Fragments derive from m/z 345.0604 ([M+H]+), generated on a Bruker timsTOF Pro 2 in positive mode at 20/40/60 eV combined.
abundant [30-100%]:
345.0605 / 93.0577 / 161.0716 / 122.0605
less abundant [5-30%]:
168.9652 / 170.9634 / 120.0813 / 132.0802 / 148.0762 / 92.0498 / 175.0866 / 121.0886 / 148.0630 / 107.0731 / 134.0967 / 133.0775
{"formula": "C17H17BrN2O", "smiles": "Cc1ccc(C(=O)N(Cc2cccc(Br)c2)C2CC2)cn1"}
